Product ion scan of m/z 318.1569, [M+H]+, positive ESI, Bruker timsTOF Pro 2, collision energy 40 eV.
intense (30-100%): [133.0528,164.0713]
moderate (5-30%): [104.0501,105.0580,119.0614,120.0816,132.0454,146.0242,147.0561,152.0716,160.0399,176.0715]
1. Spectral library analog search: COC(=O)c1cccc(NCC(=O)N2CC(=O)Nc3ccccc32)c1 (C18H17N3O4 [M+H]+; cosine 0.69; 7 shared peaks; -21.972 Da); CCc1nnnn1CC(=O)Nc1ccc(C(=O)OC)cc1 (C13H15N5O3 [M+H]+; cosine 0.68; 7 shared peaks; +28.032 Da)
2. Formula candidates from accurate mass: C15H19N5O3 (+2.6 ppm), C11H23F3N3O2P (+5.1 ppm), C10H25FN3O5P (-6.2 ppm), C12H25F2NO4S (+7.5 ppm); 31 CHNOPSFCl formulas within 10 ppm
3. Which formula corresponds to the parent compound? C15H19N5O3
4. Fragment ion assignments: 176.0715 C10H10NO2+, 164.0713 C9H10NO2+, 152.0716 C8H10NO2+, 146.0242 C8H4NO2+, 133.0528 C6H5N4+, 132.0454 C8H6NO+, 120.0816 C8H10N+, 105.0580 C7H7N+
5. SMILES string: COC(=O)c1ccc(NC(=O)Cn2nnnc2C(C)(C)C)cc1
